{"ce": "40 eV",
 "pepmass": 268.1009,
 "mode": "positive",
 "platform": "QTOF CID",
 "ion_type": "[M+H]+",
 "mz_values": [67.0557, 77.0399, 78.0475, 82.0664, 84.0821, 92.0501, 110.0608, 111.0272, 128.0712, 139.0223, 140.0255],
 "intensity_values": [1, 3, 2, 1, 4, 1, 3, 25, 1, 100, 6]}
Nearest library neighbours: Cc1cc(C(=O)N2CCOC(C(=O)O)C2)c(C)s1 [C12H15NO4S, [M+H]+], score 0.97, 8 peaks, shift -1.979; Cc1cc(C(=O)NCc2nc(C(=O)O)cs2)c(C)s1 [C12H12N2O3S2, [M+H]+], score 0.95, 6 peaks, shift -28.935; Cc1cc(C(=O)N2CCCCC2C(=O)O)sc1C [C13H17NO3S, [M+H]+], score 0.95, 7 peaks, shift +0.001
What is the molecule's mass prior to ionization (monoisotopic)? 267.0929
What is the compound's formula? C13H17NO3S
Which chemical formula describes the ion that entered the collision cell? C13H18NO3S+
Fragmentation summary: 139.0223 C7H7OS+; 111.0272 C6H7S+; 110.0608 C6H8NO+; 84.0821 C5H10N+; 77.0399 C6H5+
Fingerprint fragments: 84.0821 = tetrahydropyridinium (piperidine type)
Total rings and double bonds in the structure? 6
Name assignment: 1-(2,5-dimethylthiophene-3-carbonyl)piperidine-4-carboxylic acid
Structure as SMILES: C1CC(C(=O)O)CCN1C(=O)c1cc(C)sc1C
